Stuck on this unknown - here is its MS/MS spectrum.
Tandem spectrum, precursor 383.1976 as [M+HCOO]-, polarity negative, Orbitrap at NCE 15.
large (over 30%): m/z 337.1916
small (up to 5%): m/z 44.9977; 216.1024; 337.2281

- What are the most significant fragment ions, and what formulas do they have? 337.1916 C21H25N2O2-
- State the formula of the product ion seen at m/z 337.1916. C21H25N2O2-
- Suggest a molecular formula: C21H26N2O2
- Double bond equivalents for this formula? 10
- Which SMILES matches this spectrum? Cc1ccc(NC(=O)CCCC(=O)Nc2ccc(C)c(C)c2)cc1C
